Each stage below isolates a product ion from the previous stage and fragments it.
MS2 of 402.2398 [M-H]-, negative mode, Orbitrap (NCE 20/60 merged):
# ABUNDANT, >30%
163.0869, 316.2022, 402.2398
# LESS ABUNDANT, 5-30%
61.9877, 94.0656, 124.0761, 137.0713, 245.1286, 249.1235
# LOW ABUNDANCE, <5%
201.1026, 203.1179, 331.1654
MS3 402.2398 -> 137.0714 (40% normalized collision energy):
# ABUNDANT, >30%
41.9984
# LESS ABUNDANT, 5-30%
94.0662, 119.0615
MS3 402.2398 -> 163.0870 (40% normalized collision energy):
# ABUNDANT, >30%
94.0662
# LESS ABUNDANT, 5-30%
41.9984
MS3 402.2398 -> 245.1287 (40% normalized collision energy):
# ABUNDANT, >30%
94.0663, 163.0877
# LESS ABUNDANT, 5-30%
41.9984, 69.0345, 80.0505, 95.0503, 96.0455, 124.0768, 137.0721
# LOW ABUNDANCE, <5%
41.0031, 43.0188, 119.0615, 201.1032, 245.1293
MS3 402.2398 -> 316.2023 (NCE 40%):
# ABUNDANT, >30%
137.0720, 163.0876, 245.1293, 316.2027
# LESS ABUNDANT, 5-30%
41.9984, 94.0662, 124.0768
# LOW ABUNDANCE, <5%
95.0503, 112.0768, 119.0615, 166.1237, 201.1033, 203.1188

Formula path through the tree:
C22H32N3O4- -(C15H23NO3)-> C7H9N2O-
C22H32N3O4- -(C13H21NO3)-> C9H11N2O-
C22H32N3O4- -(C8H15NO2)-> C14H17N2O2-
C22H32N3O4- -(C4H6O2)-> C18H26N3O2-
formula	C22H33N3O4
name	PROPAN-2-YL 2,4-DIMETHYL-5-{4-[2-OXO-2-(PYRROLIDIN-1-YL)ETHYL]PIPERIDINE-1-CARBONYL}-1H-PYRROLE-3-CARBOXYLATE
smiles	Cc1[nH]c(C(=O)N2CCC(CC(=O)N3CCCC3)CC2)c(C)c1C(=O)OC(C)C
